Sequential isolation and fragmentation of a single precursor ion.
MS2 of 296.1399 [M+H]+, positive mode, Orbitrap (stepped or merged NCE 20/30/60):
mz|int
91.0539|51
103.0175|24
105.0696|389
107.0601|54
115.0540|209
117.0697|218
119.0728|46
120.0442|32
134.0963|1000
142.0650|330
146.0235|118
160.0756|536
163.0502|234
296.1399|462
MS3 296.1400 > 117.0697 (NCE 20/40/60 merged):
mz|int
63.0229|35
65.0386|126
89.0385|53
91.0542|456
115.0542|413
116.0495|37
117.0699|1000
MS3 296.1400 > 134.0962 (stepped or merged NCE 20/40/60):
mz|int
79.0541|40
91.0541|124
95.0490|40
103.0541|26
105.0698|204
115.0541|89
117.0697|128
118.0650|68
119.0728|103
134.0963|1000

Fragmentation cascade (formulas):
C17H18N3O2+ -(C8H9N3O2)-> C9H9+
C17H18N3O2+ -(C8H6N2O2)-> C9H12N+
FORMULA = C17H17N3O2
SMILES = NC(=O)c1ccc(NC(=O)N2CCc3ccccc3C2)cc1
